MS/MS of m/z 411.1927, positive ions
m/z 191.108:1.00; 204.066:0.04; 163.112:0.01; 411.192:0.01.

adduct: [M+H]+
neutral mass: 410.1842
candidate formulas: C13H27FN8O4S (-1.4 ppm), C23H26N2O5 (+3.1 ppm), C20H27F5O3 (-6.4 ppm), C17H31ClN2O7 (+8.4 ppm); 122 CHNOPSFCl formulas within 10 ppm
formula: C23H26N2O5
fragments: 204.066 C11H10NO3+, 191.108 C12H15O2+
rdbe: 12
smiles: CCOc1cc2c(cc1CNC(=O)CCCn1c(=O)oc3ccccc31)OC(C)C2
instrument: Bruker timsTOF Pro 2
collision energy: 20 eV
ccs: 202.5
